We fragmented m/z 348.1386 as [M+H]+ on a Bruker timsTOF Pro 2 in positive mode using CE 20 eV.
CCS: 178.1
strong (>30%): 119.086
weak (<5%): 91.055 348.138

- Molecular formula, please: C17H21N3O3S
- Connectivity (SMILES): Cc1cccc(C)c1CN(C)C(=O)Nc1cc(S(C)(=O)=O)ccn1
